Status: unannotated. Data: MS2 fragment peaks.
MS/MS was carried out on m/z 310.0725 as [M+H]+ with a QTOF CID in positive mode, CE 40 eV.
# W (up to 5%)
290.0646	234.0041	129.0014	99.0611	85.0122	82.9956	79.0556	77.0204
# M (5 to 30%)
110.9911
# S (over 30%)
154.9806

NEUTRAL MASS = 309.0646
PRECURSOR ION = C12H15F3NO3S+
FRAGMENTS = 154.9806 C6H3O3S+
FORMULA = C12H14F3NO3S
SMILES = CCC(C)C(NC(=O)c1ccc(C(=O)O)s1)C(F)(F)F
NAME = 5-[(1,1,1-trifluoro-3-methylpentan-2-yl)carbamoyl]thiophene-2-carboxylic acid
